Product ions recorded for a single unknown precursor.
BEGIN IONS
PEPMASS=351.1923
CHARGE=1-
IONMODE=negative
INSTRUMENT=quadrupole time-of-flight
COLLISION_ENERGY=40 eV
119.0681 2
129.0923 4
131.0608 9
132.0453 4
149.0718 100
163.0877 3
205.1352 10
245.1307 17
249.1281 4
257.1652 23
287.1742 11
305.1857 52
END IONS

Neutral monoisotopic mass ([M+HCOO]-): 351.1923 - 44.9982 = 306.1941 Da
Taking C17H26N2O3 from the 15 candidates at 10 ppm (-0.8 ppm error, RDBE 6).
Breaking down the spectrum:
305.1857 C17H25N2O3-, loss of formic acid from the adduct (CH2O2)
287.1742 C17H23N2O2-, loss of CH4O3
257.1652 C16H21N2O-, loss of C2H6O4
245.1307 C14H17N2O2-, loss of C4H10O3
205.1352 C12H17N2O-, loss of C6H10O4
149.0718 C8H9N2O-, loss of C10H18O4
132.0453 C8H6NO-, loss of C10H21NO4
131.0608 C8H7N2-, loss of C10H20O5
129.0923 C7H13O2-, loss of C11H14N2O3
Matched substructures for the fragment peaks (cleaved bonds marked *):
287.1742 *C1(C(C)(C)CNC(=O)CCc2ccncc2)CCCOC1
205.1352 *C(C)(C)CNC(=O)CCc1ccncc1
149.0718 *NC(=O)CCc1ccncc1
132.0453 *C(=O)CCc1ccncc1
These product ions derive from C(NC(=O)CCc1ccncc1)C(C)(C)C1(O)CCCOC1, molecular formula C17H26N2O3.
